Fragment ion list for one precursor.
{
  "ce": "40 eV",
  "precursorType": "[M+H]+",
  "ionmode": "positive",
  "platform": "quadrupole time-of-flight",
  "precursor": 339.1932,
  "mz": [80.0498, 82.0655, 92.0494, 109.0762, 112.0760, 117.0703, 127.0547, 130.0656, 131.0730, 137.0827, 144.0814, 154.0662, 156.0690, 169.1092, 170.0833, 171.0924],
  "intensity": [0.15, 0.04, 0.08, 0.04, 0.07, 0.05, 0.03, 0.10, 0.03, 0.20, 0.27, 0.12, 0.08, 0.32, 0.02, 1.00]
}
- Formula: C18H22N6O
- 2D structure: COC1CN(Cc2cn[nH]c2-c2cccc(C)c2)CC1c1c[nH]nn1
